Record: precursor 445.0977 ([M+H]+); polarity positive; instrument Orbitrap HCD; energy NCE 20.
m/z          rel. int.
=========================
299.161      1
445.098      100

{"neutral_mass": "444.0909", "formula": "C19H21BrN6O2", "precursor_ion": "C19H22BrN6O2+", "groups": "amide, piperazine, furan, pyrazole, aryl bromide", "smiles": "Cc1nn(-c2ccc(N3CCN(C(=O)c4ccc(Br)o4)CC3)nn2)c(C)c1C"}
